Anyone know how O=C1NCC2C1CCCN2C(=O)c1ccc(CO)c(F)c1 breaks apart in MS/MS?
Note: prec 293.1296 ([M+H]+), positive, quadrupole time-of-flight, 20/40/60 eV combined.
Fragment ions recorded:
big peaks [above 30% of base peak]: [153.0352 107.0295]
mid-size peaks [5-30%]: [293.1295 97.0451]
small peaks [below 5%]: [125.0401 81.0131]
CCS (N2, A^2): 169.4
